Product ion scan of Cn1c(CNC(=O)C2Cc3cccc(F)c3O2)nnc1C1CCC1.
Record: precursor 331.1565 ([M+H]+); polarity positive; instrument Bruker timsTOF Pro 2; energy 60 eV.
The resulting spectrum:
68.0495   243 C4H6N+
69.0447   34
83.0290   57 C5H4F+
109.0450   494 C7H6F+
110.0716   602 C5H8N3+
122.0717   1000 C6H8N3+
137.0399   53 C8H6FO+
138.1031   34 C7H12N3+
139.0982   65 C6H11N4+
150.1034   43
156.0122   46
165.0782   47
